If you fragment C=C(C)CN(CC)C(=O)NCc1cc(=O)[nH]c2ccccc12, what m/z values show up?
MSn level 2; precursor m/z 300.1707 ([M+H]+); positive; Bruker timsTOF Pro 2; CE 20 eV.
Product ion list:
100.112=1.00 C6H14N+; 126.092=0.07 C7H12NO+; 201.067=0.15 C11H9N2O2+; 300.172=0.78 C17H22N3O2+
